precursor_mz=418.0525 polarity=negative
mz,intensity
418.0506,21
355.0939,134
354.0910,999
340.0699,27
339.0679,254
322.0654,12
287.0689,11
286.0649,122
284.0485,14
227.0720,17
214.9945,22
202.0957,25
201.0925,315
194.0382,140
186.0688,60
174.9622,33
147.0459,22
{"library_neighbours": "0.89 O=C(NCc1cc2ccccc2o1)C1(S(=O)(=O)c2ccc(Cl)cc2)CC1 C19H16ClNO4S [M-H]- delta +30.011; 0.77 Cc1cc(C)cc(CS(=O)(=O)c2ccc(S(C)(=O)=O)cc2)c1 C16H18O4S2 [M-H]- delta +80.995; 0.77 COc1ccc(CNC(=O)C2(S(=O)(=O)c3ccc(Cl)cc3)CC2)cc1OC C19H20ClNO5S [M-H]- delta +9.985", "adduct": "[M-H]-", "formula": "C20H18ClNO5S", "name": "1-(4-chlorobenzenesulfonyl)-N-[(7-methoxy-1-benzofuran-2-yl)methyl]cyclopropane-1-carboxamide", "smiles": "COc1cccc2cc(CNC(=O)C3(S(=O)(=O)c4ccc(Cl)cc4)CC3)oc12", "instrument": "Bruker timsTOF Pro 2", "collision_energy": "20 eV", "ccs": "196.6"}
